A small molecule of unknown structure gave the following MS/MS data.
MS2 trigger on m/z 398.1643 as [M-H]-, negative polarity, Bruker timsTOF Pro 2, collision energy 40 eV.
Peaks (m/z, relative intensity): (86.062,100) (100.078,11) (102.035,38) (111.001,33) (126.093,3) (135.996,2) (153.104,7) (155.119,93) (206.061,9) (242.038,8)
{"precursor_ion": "C22H25ClN3O2-", "fragments": "155.119 C8H15N2O-; 111.001 C6H4Cl-; 102.035 C7H4N-; 100.078 C5H10NO-; 86.062 C4H8NO-", "formula": "C22H26ClN3O2", "rdbe": "11", "groups": "amide, urea, benzene ring, piperazine, aryl chloride", "smiles": "CC(C)C(=O)N1CCN(C(=O)NC(c2ccccc2)c2ccc(Cl)cc2)CC1"}
